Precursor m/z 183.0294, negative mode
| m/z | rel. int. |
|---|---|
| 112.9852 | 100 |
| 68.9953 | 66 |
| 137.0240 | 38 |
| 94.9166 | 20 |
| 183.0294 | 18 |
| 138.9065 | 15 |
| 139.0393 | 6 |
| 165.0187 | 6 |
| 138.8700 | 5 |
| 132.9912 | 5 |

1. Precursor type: [M-H]-
2. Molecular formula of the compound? C8H8O5
3. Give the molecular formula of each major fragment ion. 165.0187 C8H5O4-; 139.0393 C7H7O3-; 137.0240 C7H5O3-
4. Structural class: Phenols / Benzenediols
5. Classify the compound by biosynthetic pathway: Shikimates and Phenylpropanoids / Phenylpropanoids (C6-C3)
6. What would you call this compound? 2-(3,4-dihydroxyphenyl)-2-hydroxyacetic acid
7. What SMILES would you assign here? OC(=O)C(O)c1ccc(O)c(O)c1
8. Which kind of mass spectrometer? Orbitrap ID-X
9. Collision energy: merged NCE 15/20/60
